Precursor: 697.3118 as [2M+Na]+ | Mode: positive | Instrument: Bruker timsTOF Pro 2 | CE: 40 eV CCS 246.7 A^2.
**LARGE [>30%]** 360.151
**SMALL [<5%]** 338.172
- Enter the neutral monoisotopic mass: 337.1602
- Which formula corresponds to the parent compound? C17H21F2N3O2
